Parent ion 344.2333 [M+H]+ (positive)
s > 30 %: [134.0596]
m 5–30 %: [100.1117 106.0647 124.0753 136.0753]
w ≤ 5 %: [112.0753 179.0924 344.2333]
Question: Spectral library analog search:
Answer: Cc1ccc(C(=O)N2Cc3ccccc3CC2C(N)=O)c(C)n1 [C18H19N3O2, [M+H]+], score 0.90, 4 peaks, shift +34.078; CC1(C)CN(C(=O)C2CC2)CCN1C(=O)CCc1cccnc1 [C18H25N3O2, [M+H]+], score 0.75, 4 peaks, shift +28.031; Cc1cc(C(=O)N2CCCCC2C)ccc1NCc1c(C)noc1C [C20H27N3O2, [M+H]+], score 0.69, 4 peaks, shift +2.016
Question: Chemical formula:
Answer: C20H29N3O2
Question: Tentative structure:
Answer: Cc1ccc(C(=O)N2CCC(C(=O)N3CCC(C)CC3)CC2)c(C)n1
Question: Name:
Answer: 2,6-dimethyl-3-[4-(4-methylpiperidine-1-carbonyl)piperidine-1-carbonyl]pyridine
Question: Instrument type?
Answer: Orbitrap ID-X
Question: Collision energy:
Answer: 45% (normalized)
